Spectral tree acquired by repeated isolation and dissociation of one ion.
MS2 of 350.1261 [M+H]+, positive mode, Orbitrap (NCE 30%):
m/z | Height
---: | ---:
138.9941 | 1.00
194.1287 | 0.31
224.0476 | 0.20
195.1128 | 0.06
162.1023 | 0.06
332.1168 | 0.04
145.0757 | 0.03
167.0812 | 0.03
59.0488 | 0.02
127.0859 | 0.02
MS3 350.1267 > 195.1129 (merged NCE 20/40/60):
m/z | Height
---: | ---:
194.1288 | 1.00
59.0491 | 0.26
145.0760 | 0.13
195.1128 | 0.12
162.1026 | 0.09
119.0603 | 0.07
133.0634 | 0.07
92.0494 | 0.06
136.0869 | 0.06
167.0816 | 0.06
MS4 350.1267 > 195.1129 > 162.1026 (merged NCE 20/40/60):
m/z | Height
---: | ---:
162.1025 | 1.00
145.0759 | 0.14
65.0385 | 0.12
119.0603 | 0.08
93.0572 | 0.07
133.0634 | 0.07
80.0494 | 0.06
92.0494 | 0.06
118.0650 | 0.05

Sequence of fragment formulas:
C17H21ClN3O3+ -(C7H6ClNO)-> C10H15N2O2+
- From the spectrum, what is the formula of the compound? C17H20ClN3O3
- Structure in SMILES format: COCCn1cc(C2OCCC2NC(=O)c2ccc(Cl)cc2)cn1
